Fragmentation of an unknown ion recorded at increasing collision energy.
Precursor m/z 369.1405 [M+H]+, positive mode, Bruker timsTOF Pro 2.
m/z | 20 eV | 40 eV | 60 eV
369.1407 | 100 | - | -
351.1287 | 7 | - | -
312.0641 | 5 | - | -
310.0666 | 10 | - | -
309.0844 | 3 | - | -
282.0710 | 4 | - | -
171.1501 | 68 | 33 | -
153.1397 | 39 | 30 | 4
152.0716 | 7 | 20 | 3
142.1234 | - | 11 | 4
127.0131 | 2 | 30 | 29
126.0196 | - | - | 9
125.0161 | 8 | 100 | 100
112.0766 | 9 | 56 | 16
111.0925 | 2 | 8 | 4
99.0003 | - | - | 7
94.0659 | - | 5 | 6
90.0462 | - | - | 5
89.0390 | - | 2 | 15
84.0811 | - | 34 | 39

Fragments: 310.0666 C15H17ClNO2S+, 171.1501 C9H19N2O+, 153.1397 C9H17N2+, 152.0716 C8H10NO2+, 142.1234 C8H16NO+, 112.0766 C6H10NO+, 89.0390 C7H5+, 84.0811 C5H10N+
Formula: C18H25ClN2O2S
Smiles: CCCNC(=O)C1CCCN(C(=O)CSCc2cccc(Cl)c2)C1
